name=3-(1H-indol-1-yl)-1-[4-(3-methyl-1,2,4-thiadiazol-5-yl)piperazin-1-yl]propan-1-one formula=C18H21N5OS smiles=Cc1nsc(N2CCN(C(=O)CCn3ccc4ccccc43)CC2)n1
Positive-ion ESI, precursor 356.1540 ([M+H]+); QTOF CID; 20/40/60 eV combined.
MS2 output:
{"mass_to_charge": [356.1549, 239.0967, 185.0861, 142.0439, 132.0815, 130.0660, 127.0333, 103.0550, 77.0395], "y": [69, 6, 23, 4, 4, 100, 3, 5, 3]}
